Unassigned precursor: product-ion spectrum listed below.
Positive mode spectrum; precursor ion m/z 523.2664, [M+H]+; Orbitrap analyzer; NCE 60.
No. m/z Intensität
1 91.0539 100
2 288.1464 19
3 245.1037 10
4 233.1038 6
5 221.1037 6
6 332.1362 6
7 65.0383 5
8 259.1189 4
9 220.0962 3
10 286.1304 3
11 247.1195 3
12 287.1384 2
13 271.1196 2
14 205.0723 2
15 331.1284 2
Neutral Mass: 522.2591
Precursor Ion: C27H35N6O5+
Fragments: 332.1362 C15H18N5O4+, 288.1464 C14H18N5O2+, 259.1189 C13H15N4O2+, 245.1037 C12H13N4O2+, 233.1038 C11H13N4O2+, 221.1037 C10H13N4O2+, 91.0539 C7H7+
Formula: C27H34N6O5
Rdbe: 14
Smiles: COc1cc2nc(N3CCN(C(=O)OCc4ccccc4)C(C(=O)NC(C)(C)C)C3)nc(N)c2cc1OC
